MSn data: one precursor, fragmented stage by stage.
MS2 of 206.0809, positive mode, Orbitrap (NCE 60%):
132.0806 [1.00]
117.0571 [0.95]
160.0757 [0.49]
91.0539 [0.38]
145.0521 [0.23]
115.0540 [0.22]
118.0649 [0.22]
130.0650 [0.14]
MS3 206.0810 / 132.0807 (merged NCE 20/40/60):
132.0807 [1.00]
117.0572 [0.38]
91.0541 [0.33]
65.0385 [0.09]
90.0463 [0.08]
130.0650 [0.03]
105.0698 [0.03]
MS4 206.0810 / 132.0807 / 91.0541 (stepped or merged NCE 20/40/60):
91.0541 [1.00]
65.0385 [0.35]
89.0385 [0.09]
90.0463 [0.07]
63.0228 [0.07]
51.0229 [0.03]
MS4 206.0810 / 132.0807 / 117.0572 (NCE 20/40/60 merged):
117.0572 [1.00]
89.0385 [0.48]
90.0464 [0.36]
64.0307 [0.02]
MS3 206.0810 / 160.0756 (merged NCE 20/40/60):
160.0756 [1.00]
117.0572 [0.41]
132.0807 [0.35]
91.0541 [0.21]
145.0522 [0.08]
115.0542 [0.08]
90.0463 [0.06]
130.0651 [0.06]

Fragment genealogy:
C11H12NO3+, minus C2H2O3 gives C9H10N+, minus C2H3N gives C7H7+
C11H12NO3+, minus C2H2O3 gives C9H10N+, minus CH3 gives C8H7N+
C11H12NO3+, minus CH2O2 gives C10H10NO+
Question: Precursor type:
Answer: [M+H]+
Question: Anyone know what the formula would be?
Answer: C11H11NO3
Question: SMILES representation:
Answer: CN1C(=O)CC(C(=O)O)c2ccccc21
